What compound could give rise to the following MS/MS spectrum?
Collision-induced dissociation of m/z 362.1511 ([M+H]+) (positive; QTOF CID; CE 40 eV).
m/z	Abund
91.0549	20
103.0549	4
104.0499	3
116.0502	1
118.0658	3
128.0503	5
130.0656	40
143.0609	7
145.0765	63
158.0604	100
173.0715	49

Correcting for [M+H]+, the parent compound comes out at 362.1511 - 1.0073 = 361.1438 Da.
Mass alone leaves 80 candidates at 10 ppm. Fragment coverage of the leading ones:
C18H20FN3O4 +0.1 ppm, 100%
C14H19N9OS +1.4 ppm, 100%
C21H19N3O3 +3.3 ppm, 100%
C11H17F2N9O3 +4.4 ppm, 100%
Coverage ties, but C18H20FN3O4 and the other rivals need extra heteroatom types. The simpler C21H19N3O3 is right (+3.3 ppm; RDBE 14).
Product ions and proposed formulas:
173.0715 C10H9N2O+, loss of C11H11NO2
158.0604 C10H8NO+, loss of C11H12N2O2
145.0765 C9H9N2+, loss of C12H11NO3
130.0656 C9H8N+, loss of C12H12N2O3
91.0549 C7H7+, loss of C14H13N3O3
Substructure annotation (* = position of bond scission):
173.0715 *N(CCOC)c1ccc(C#N)cc1
158.0604 *c1cc(-c2ccc(C)cc2)no1
145.0765 *CCN(*)c1ccc(C#N)cc1
91.0549 *c1ccc(C)cc1
In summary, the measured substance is COCCN(C(=O)c1cc(-c2ccc(C)cc2)no1)c1ccc(C#N)cc1, of composition C21H19N3O3.
